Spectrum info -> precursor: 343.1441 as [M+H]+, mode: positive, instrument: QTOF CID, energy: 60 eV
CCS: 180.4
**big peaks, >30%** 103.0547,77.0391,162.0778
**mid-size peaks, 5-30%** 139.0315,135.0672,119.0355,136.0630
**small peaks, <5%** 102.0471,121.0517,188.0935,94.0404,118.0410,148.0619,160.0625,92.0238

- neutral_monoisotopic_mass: 342.1360
- What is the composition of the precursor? C17H20ClN6+
- Peak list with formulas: 162.0778 C7H8N5+; 139.0315 C8H8Cl+; 119.0355 C5H3N4+; 103.0547 C8H7+; 77.0391 C6H5+
- Peak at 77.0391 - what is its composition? C6H5+
- Mass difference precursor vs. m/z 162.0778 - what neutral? C10H12ClN
- Can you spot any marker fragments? 77.0391 = phenyl
- State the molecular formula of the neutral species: C17H19ClN6
- Number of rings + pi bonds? 11
- What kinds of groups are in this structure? tertiary amine, aniline nitrogen, benzene ring, piperazine, imidazole, pyrimidine, aryl chloride
- SMILES: CC(c1ccccc1Cl)N1CCN(c2ncnc3nc[nH]c23)CC1
- What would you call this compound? 6-{4-[1-(2-chlorophenyl)ethyl]piperazin-1-yl}-7H-purine
